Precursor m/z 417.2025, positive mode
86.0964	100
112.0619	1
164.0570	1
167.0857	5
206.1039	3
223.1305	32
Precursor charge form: [M+H]+
Calculate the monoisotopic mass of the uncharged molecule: 416.1961
Molecular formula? C23H24N6O2
Major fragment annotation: 223.1305 C9H15N6O+; 206.1039 C9H12N5O+; 167.0857 C13H11+; 86.0964 C5H12N+
Putative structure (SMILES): C(C(C)C)C(NC(=O)Cc1ccc(-c2ccccc2)cc1)c1nc(-c2ncn[nH]2)no1
Instrument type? Orbitrap ID-X
CE: NCE 20%
